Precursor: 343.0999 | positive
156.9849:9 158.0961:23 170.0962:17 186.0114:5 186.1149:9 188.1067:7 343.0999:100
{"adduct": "[M+H]+", "formula": "C19H16ClFN2O", "fragments": "186.1149 C12H14N2+, 186.0114 C8H6ClFNO+, 170.0962 C12H12N+, 158.0961 C11H12N+, 156.9849 C7H3ClFO+", "smiles": "Cn1cc2c3c(cccc31)CN(C(=O)c1cc(F)ccc1Cl)CC2", "name": "(2-CHLORO-5-FLUOROPHENYL)(1-METHYL-1,3,4,6-TETRAHYDRO-5H-AZEPINO[5,4,3-CD]INDOL-5-YL)METHANONE", "instrument": "Orbitrap ID-X", "collision_energy": "20% (normalized)"}
